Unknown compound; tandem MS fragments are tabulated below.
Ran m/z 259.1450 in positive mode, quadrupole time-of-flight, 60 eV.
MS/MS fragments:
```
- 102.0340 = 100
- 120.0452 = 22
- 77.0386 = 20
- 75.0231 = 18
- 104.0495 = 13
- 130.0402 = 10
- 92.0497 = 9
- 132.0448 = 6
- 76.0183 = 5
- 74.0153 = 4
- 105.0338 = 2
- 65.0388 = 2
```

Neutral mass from [M+H]+: 259.1450 - 1.0073 = 258.1377 Da.
Candidates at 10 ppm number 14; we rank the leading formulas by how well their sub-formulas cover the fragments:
C15H18N2O2 +3.5 ppm, 100%
C8H15FN8O +9.4 ppm, 45%
C8H18N8S +0.8 ppm, 35%
C10H19ClN6 +6.8 ppm, 28%
Fragments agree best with C15H18N2O2, which has 8 rings plus double bonds and a +3.5 ppm error.
Product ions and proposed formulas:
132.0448 C8H6NO+, loss of C7H13NO
120.0452 C7H6NO+, loss of C8H13NO
104.0495 C7H6N+, loss of C8H13NO2
102.0340 C7H4N+, loss of C8H15NO2
92.0497 C6H6N+, loss of C9H13NO2
77.0386 C6H5+, loss of C9H14N2O2; phenyl
75.0231 C6H3+, loss of C9H16N2O2
74.0153 C6H2+, loss of C9H17N2O2
Bond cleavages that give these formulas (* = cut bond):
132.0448 *COc1ccccc1C#N
120.0452 *Oc1ccccc1C#N
104.0495 *c1ccccc1C#N
102.0340 *c1ccccc1C#N
Note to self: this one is N#Cc1ccccc1OCC(=O)NC1CCCCC1, C15H18N2O2.
